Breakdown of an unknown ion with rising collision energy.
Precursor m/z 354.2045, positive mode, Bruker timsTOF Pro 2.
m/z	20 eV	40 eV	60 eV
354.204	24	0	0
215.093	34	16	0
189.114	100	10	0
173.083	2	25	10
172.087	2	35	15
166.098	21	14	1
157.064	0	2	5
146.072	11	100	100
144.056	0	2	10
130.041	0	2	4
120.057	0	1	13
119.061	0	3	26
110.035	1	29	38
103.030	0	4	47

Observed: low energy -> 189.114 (C10H13N4+) base peak; high energy -> 146.072 (C8H8N3+) base peak.
1. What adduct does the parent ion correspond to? [M+H]+
2. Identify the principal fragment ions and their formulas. 215.093 C11H11N4O+, 189.114 C10H13N4+, 173.083 C9H9N4+, 172.087 C10H10N3+, 166.098 C8H12N3O+, 146.072 C8H8N3+, 120.057 C6H6N3+, 119.061 C7H7N2+
3. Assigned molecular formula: C18H23N7O
4. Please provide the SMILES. CC(C)Cn1cc(NC(=O)N2CCN(c3ccc(C#N)cn3)CC2)cn1
